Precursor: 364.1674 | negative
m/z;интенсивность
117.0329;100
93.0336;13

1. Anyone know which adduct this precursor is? [M-H]-
2. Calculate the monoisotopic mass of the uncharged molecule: 365.1739
3. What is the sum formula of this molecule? C21H23N3O3
4. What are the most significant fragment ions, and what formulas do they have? 117.0329 C8H5O-
5. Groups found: amide; benzene ring; pyridine; morpholine; furan
6. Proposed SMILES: CC1CN(c2ccc(C(=O)NCc3cc4ccccc4o3)cn2)CC(C)O1
7. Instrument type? Bruker timsTOF Pro 2
8. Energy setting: 60 eV
9. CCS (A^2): 205.2
